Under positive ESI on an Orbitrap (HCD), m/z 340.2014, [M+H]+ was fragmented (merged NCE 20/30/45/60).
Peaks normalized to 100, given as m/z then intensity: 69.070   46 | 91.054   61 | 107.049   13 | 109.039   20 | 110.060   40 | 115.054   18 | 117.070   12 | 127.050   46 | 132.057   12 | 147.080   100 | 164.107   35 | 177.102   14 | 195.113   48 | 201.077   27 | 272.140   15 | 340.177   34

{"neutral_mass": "339.1947", "fragments": "164.107 C10H14NO+, 147.080 C10H11O+, 109.039 C5H5N2O+, 91.054 C7H7+, 69.070 C5H9+", "formula": "C20H25N3O2", "smiles": "C1(NC(=O)c2cc(C)n(C(C)C3CC3)n2)(c2ccc(OC)cc2)CC1"}
